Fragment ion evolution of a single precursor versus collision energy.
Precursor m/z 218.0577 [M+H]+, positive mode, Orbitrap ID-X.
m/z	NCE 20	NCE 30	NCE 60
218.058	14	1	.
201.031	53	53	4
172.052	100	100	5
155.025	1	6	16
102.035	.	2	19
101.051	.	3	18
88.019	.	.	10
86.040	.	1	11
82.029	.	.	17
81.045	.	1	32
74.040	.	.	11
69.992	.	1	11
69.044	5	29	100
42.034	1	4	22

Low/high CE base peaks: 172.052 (C6H7FN3O2+) / 69.044 (C3H5N2+).
Q: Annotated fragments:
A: 201.031 C7H6FN2O4+; 172.052 C6H7FN3O2+; 155.025 C6H4FN2O2+; 101.051 C4H6FN2+; 81.045 C4H5N2+; 69.044 C3H5N2+; 42.034 C2H4N+
Q: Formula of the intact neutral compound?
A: C7H8FN3O4
Q: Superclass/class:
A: Amino acids, peptides, and analogues
Q: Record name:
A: (S)-(-)-5-fluorowillardiine
Q: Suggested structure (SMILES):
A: NC(Cn1cc(F)c(=O)[nH]c1=O)C(=O)O
